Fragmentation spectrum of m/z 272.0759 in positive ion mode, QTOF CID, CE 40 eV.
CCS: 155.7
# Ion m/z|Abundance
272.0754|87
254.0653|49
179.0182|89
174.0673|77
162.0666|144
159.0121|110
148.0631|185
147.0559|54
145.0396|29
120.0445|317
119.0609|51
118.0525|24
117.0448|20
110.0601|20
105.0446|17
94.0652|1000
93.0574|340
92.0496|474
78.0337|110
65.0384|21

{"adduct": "[M+H]+", "formula": "C10H8F3N5O", "smiles": "Cc1ccc(C(=O)Nc2nnc(C(F)(F)F)[nH]2)cn1"}
